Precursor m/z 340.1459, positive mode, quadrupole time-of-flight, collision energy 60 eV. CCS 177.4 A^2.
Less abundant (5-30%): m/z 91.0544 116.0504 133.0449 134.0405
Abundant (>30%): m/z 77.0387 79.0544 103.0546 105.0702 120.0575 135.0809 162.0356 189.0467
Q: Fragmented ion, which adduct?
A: [M+H]+
Q: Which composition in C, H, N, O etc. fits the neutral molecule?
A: C19H18FN3O2
Q: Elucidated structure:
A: c1c(OC)cccc1C(C)NC(=O)c1c[nH]nc1-c1ccccc1F
